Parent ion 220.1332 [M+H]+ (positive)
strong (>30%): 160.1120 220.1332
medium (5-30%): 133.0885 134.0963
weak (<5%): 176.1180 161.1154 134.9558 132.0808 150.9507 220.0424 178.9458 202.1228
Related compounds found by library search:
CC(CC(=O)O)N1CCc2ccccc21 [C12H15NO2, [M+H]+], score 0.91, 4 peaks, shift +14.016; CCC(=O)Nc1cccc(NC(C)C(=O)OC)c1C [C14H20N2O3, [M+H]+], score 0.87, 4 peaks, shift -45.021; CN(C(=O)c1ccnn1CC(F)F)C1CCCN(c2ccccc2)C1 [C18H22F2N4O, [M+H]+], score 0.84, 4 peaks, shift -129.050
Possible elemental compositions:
C13H17NO2 (0.0 ppm), C6H17N7S (-3.2 ppm), C8H18ClN5 (+3.9 ppm)
Molecular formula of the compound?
C13H17NO2
Give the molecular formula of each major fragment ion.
160.1120 C11H14N+; 134.0963 C9H12N+; 133.0885 C9H11N+
Annotated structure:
CC(CC(=O)O)N1CCCc2ccccc21
Compound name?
3-(1,2,3,4-tetrahydroquinolin-1-yl)butanoic acid
Instrument:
Orbitrap ID-X
Collision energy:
NCE 20%
